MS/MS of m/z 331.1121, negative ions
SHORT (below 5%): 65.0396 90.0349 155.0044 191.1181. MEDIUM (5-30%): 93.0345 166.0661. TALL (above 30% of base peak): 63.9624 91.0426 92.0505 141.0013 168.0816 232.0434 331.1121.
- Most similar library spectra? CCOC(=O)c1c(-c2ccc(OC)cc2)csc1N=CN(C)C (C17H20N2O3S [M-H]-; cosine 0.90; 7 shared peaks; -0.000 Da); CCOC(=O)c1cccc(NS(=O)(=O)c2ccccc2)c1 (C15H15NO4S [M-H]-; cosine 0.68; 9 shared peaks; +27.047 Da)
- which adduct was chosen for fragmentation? [M-H]-
- Enter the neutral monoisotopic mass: 332.1195
- Give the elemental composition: C17H20N2O3S
- Determine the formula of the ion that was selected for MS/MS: C17H19N2O3S-
- What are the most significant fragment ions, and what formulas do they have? 232.0434 C12H10NO2S-; 155.0044 C6H5NO2S-; 141.0013 C6H5O2S-; 92.0505 C6H6N-; 91.0426 C6H5N-; 63.9624 O2S-
- Predicted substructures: amide, aniline nitrogen, sulfonamide, benzene ring
- Tentative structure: CCC(C)NC(=O)c1ccccc1NS(=O)(=O)c1ccccc1
- Instrument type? Orbitrap ID-X, MSn scans merged into one pseudo-MS2
- Collision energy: NCE 20/40/60 merged
